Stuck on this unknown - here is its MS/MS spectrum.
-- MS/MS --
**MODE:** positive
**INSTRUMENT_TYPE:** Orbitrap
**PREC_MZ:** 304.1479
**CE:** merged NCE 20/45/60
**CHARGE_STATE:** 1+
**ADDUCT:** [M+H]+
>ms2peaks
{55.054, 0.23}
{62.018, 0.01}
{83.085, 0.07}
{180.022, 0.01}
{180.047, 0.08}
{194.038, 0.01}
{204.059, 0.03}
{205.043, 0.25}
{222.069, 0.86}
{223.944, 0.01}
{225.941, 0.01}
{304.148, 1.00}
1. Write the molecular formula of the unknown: C16H21N3OS
2. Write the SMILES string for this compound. O=c1[nH]c(NC2CCCCC2)nc2sc3c(c12)CCCC3
